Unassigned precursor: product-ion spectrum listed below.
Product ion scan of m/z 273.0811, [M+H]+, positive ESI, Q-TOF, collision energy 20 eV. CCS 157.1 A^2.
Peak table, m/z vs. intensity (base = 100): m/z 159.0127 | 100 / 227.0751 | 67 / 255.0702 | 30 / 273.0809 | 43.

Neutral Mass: 272.0728
Formula: C12H14ClFN2O2
Groups: carboxylic acid, pyridine, piperidine, aryl fluoride, aryl chloride
Smiles: c1(F)cc(Cl)cnc1N1CCC(C)(C(=O)O)CC1
Name: 1-(5-chloro-3-fluoropyridin-2-yl)-4-methylpiperidine-4-carboxylic acid
